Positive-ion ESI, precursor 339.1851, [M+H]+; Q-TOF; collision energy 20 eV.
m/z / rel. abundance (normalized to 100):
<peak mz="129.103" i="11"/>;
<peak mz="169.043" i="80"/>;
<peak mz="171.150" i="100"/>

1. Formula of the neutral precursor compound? C16H26N4O2S
2. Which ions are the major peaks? 171.150 C9H19N2O+; 169.043 C7H9N2OS+; 129.103 C6H13N2O+
3. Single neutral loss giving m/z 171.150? C7H8N2OS
4. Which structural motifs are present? tertiary amine, urea, morpholine, pyrrolidine, thiazole
5. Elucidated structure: CCc1nc(NC(=O)N2CC(N3CCOCC3)CC2C)sc1C
